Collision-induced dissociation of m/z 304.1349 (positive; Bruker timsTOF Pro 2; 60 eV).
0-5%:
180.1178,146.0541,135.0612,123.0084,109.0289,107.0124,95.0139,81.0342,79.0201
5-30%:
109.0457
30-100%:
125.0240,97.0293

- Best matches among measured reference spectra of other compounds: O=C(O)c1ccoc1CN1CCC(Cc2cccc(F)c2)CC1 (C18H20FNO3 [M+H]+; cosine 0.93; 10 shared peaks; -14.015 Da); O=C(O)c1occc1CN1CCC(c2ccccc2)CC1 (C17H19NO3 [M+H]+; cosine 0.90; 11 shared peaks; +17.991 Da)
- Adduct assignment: [M+H]+
- What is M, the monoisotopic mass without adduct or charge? 303.1271
- Formula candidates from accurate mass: C11H24Cl2FN3O (-1.4 ppm), C17H18FNO3 (+1.8 ppm), C12H18F5NO2 (+6.1 ppm), C10H15F2N7O2 (+6.9 ppm); 35 CHNOPSFCl formulas within 10 ppm
- Elemental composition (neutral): C17H18FNO3
- Which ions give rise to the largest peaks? 135.0612 C9H8F+; 125.0240 C6H5O3+; 123.0084 C6H3O3+; 109.0457 C7H6F+; 109.0289 C6H5O2+
- Detected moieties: carboxylic acid; tertiary amine; benzene ring; pyrrolidine; furan; aryl fluoride
- Deduced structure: O=C(O)c1ccoc1CN1CCC(Cc2ccc(F)cc2)C1
- Best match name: 2-({3-[(4-fluorophenyl)methyl]pyrrolidin-1-yl}methyl)furan-3-carboxylic acid
